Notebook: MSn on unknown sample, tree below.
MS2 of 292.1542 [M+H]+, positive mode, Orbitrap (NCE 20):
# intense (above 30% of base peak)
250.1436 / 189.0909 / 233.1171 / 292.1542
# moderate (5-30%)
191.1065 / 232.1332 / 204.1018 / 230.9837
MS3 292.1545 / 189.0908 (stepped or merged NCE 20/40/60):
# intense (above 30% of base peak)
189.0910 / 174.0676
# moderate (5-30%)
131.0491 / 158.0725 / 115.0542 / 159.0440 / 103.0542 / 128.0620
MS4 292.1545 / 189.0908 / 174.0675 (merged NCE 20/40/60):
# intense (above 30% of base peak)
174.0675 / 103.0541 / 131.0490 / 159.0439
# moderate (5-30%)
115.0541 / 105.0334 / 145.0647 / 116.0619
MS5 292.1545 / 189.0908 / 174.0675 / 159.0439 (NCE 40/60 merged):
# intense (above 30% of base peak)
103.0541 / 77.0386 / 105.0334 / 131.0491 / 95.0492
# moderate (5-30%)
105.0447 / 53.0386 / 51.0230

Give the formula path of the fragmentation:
C16H22NO4+, minus C4H9NO2 gives C12H13O2+, minus CH3 gives C11H10O2+, minus CH3 gives C10H7O2+
formula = C16H21NO4
smiles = COc1ccc(OC)c2c1CCC(NC(C)=O)(C(C)=O)C2
